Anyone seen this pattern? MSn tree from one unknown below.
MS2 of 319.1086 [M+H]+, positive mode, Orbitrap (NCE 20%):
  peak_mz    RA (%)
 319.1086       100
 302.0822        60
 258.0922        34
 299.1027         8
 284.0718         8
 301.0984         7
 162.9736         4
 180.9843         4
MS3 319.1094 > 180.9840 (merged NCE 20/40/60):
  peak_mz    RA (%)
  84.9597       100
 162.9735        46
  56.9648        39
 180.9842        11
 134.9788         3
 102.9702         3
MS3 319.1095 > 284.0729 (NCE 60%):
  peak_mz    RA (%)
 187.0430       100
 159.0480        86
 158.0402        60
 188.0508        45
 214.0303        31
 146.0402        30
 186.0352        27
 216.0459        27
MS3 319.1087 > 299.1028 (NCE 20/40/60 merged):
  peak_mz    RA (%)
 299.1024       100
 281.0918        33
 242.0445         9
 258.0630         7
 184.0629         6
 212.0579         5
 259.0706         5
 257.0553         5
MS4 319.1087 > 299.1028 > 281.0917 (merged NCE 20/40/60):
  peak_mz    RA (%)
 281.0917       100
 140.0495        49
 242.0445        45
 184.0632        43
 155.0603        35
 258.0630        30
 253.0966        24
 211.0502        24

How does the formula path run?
C16H16FN2O4+ -(H5NO)-> C16H11FNO3+
C16H16FN2O4+ -(FH)-> C16H15N2O4+ -(H2O)-> C16H13N2O3+
1. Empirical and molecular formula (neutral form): C16H15FN2O4
2. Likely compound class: Quinoline carboxylic acids
3. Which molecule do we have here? Pazufloxacin
4. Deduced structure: CC1COc2c(C3(N)CC3)c(F)cc3c(=O)c(C(=O)O)cn1c23
